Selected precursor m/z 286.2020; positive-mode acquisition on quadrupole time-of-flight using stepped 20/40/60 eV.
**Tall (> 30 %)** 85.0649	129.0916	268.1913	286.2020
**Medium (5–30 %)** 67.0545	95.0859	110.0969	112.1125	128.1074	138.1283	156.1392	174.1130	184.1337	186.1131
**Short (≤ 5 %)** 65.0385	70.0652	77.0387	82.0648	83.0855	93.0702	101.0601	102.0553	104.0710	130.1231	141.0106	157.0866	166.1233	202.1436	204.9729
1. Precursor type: [M+H]+
2. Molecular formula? C15H27NO4
3. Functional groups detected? amide; alcohol; piperidine
4. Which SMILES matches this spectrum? CCC1(O)CCN(C(=O)C(C)OCC2CCCO2)CC1
